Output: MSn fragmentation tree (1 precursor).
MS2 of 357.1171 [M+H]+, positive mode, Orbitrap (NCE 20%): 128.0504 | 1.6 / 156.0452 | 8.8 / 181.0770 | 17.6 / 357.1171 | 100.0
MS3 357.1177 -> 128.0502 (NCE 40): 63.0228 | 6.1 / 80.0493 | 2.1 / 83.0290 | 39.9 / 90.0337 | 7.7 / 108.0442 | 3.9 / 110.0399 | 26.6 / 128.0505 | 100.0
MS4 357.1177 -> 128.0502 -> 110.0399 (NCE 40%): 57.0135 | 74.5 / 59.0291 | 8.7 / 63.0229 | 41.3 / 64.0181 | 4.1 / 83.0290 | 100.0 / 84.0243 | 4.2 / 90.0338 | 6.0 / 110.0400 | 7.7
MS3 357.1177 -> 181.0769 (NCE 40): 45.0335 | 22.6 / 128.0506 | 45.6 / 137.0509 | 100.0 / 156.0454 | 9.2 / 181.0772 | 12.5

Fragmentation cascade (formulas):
C18H18FN4OS+ -(C9H8N2S)-> C9H10FN2O+
{"formula": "C18H17FN4OS", "smiles": "Cc1cc(F)cnc1C(=O)N1CCN(c2nsc3ccccc23)CC1"}
